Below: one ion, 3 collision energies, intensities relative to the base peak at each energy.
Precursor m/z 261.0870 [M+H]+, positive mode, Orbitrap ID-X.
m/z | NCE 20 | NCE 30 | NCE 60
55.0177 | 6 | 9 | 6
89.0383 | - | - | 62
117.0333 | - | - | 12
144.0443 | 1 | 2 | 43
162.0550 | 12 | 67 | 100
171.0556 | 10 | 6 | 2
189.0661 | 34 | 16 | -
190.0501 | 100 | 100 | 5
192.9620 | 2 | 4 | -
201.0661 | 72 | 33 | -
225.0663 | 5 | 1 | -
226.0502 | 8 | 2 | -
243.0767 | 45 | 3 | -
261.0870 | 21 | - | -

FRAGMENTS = 243.0767 C13H11N2O3+, 201.0661 C11H9N2O2+, 189.0661 C10H9N2O2+, 144.0443 C9H6NO+
FORMULA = C13H12N2O4
SMILES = O=C(O)CCNC(=O)c1cc2ccccc2c(=O)[nH]1
